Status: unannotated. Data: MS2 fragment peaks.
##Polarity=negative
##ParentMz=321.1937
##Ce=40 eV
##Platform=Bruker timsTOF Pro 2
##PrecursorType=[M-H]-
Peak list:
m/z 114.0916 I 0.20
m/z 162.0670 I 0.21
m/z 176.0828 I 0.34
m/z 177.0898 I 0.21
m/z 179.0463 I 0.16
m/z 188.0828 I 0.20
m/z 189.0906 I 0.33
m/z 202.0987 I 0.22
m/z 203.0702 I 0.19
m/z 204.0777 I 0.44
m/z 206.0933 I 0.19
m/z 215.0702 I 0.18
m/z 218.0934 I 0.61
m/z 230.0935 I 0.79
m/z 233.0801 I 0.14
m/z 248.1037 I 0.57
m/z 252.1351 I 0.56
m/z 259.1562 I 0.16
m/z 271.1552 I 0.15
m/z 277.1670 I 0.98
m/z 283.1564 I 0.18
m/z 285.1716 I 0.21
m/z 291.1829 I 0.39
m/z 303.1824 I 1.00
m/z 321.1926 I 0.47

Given [M-H]-, one obtains M = 321.1937 + 1.0073 = 322.2010 Da.
Candidate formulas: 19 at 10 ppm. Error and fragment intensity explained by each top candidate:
C9H26N10OS -0.6 ppm, 74%
C16H26N4O3 +1.5 ppm, 83%
C10H27N8O2P +4.7 ppm, 76%
Top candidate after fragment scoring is C16H26N4O3 at +1.5 ppm with RDBE 6.
Major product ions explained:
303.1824 C16H23N4O2-, loss of water (H2O)
277.1670 C14H21N4O2-, loss of C2H4O
252.1351 C12H18N3O3-, loss of C4H7N
248.1037 C12H14N3O3-, loss of C4H11N
230.0935 C12H12N3O2-, loss of C4H13NO
218.0934 C11H12N3O2-, loss of C5H13NO
204.0777 C10H10N3O2-, loss of C6H15NO
Substructure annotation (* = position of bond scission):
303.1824 *CCN(CC*)c1nc(C)c(CCC(=O)NCC(C)C)c(=O)[nH]1
252.1351 *C(=O)CCc1c(C)nc(N2CCOCC2)[nH]c1=O
248.1037 *C(=O)CCc1c(C)nc(N2CCOCC2)[nH]c1=O
204.0777 *CCc1c(*)nc(N2CCOCC2)[nH]c1=O
Result: 3-[4-methyl-2-(morpholin-4-yl)-6-oxo-1,6-dihydropyrimidin-5-yl]-N-(2-methylpropyl)propanamide | C16H26N4O3 | Cc1nc(N2CCOCC2)[nH]c(=O)c1CCC(=O)NCC(C)C
